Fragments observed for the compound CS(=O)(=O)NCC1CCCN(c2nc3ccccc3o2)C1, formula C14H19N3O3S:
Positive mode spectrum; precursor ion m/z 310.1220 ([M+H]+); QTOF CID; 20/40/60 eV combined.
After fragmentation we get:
m/z	Intensität	Zuordnung
310.1227	100	C14H20N3O3S+
201.1028	30	C12H13N2O+
173.0715	19	C10H9N2O+
147.0560	13	C8H7N2O+
161.0716	12	C9H9N2O+
187.0872	10	C11H11N2O+
134.0496	6	C4H10N2OS+
135.0557	6	C7H7N2O+
133.0528	5
215.1179	5	C13H15N2O+
120.0448	5	C7H6NO+
199.0870	2	C12H11N2O+
146.0603	2	C9H8NO+
CCS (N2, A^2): 165.6
